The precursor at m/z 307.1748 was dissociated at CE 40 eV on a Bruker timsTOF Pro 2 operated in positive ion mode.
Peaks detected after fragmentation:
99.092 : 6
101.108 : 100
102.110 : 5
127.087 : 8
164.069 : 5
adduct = [M+H]+
neutral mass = 306.1667
precursor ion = C13H22F3N4O+
fragments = 164.069 C7H9F3N+; 127.087 C6H11N2O+; 101.108 C5H13N2+; 99.092 C5H11N2+
formula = C13H21F3N4O
rdbe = 4
groups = secondary amine, tertiary amine, urea, piperidine, piperazine, pyrrolidine, trifluoromethyl
smiles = CN1CCN(C(=O)NCC23CNCC2(C(F)(F)F)C3)CC1
name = rac-4-methyl-N-{[(1R,5S)-5-(trifluoromethyl)-3-azabicyclo[3.1.0]hexan-1-yl]methyl}piperazine-1-carboxamide
